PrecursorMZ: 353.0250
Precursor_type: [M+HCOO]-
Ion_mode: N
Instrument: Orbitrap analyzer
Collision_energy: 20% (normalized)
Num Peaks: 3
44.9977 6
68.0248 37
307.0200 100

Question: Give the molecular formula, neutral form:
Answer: C12H13BrN4O
Question: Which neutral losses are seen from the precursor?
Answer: CH2O2 (formic acid from the adduct) to 307.0200
Question: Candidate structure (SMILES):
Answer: CC(CNC(=O)c1cccc(Br)c1)n1cncn1
